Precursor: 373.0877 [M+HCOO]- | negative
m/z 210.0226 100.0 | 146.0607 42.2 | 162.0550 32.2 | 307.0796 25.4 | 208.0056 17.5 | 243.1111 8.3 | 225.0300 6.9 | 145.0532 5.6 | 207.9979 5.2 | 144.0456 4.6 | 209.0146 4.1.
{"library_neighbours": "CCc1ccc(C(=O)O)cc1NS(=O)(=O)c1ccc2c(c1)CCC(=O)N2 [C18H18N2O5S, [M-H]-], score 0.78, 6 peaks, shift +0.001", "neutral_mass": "328.0893", "formula": "C14H17FN2O4S", "fragments": "210.0226 C9H8NO3S-, 146.0607 C9H8NO-, 145.0532 C9H7NO-", "rdbe": "7", "name": "7-{[(2S,4S)-4-fluoro-2-(hydroxymethyl)pyrrolidin-1-yl]sulfonyl}-1,2,3,4-tetrahydroisoquinolin-1-one", "smiles": "O=C1NCCc2ccc(S(=O)(=O)N3CC(F)CC3CO)cc21", "instrument": "Bruker timsTOF Pro 2", "collision_energy": "40 eV", "ccs": "241.9"}
